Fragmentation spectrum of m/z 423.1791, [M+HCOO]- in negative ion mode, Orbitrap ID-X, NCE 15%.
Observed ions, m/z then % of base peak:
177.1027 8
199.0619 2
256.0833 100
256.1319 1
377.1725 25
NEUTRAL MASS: 378.1804
CANDIDATE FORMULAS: C12H24ClFN10O (+0.5 ppm), C20H22N6O2 (+1.3 ppm), C16H27FN2O7 (+1.8 ppm), C10H29ClFN8O2P (-3.9 ppm), C10H28FN6O6P (+4.5 ppm); 42 CHNOPSFCl formulas within 5 ppm
FORMULA: C20H22N6O2
FRAGMENTS: 377.1725 C20H21N6O2-; 256.0833 C12H10N5O2-; 177.1027 C10H13N2O-
NEUTRAL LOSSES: CH2O2 (formic acid from the adduct) to 377.1725
RDBE: 13
SMILES: O=C(CNC(=O)NCc1ccnc(-n2ccnc2)c1)Nc1c(C)cccc1C
